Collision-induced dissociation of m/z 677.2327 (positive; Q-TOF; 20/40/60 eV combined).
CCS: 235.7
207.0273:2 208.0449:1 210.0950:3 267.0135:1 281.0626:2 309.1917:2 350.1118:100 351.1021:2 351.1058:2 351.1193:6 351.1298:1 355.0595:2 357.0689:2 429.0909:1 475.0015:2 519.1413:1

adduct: [2M+Na]+
formula: C17H17N3O4
